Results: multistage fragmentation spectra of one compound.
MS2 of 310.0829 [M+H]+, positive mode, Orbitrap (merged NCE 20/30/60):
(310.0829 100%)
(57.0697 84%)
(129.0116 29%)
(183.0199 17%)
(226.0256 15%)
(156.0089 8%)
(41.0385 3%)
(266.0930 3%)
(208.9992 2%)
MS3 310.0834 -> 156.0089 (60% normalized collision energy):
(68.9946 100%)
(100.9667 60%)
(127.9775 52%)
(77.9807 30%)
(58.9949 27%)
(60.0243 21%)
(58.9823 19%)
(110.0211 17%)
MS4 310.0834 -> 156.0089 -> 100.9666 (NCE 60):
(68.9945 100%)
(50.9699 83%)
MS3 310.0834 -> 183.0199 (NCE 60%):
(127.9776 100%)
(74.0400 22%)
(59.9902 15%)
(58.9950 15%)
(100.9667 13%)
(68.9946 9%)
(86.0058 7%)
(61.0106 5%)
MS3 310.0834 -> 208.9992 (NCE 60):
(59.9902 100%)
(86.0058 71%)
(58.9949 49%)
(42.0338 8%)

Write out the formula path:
C11H15F3N3O2S+ -(C6H9NO2)-> C5H6F3N2S+
C11H15F3N3O2S+ -(C5H11NO)-> C6H4F3N2OS+
Formula	C11H14F3N3O2S
Name	2,2-dimethyl-N-[5-oxo-6-(trifluoromethyl)-2,3,5,6-tetrahydroimidazo[2,1-b][1,3]thiazol-6-yl]propanamide
Smiles	CC(C)(C)C(=O)NC1(C(F)(F)F)N=C2SCCN2C1=O
